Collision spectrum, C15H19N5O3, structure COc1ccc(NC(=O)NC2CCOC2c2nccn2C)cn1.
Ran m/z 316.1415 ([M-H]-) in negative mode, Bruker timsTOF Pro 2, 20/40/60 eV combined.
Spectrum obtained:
**STRONG [> 30 %]** 108.0345
**MEDIUM [5–30 %]** 108.0393; 123.0551
